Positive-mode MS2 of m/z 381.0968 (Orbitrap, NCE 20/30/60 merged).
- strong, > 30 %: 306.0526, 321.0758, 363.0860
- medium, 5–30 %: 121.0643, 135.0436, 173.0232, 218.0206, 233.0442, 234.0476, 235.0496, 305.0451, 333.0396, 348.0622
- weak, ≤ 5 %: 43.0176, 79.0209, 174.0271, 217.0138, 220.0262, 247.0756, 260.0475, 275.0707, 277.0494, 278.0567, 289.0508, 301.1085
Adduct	[M+H-H2O]+
Neutral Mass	398.1002
Precursor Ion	C21H17O7+
Fragments	363.0860 C21H15O6+, 333.0396 C19H9O6+, 321.0758 C19H13O5+, 306.0526 C18H10O5+, 233.0442 C12H9O5+, 218.0206 C11H6O5+, 173.0232 C10H5O3+, 135.0436 C8H7O2+
Neutral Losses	H2O (water) to 363.0860
Diagnostic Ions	135.0436 = methylenedioxybenzyl or methoxybenzoyl
Formula	C21H18O8
Rdbe	13
Class	Benzenoids / Naphthacenes
Np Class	Polyketides; Polycyclic aromatic polyketides; Anthracyclines
Groups	ketone; phenol; alcohol; methoxy; benzene ring
Smiles	COc1cccc2c1C(=O)c1c(O)c3c(c(O)c1C2=O)CC(O)(C(C)=O)CC3O
Name	Daunomycinone
